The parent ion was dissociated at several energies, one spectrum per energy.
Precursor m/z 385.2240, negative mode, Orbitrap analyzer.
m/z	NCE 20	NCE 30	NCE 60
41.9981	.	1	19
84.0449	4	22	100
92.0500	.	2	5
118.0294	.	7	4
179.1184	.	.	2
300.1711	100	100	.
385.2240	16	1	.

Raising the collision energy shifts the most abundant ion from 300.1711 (C17H22N3O2-) to 84.0449 (C4H6NO-).
Question: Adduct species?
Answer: [M-H]-
Question: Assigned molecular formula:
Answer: C21H30N4O3
Question: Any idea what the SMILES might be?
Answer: CN(CC1CCN(C(=O)Nc2ccccc2)CC1)C(=O)CCN1CCCC1=O
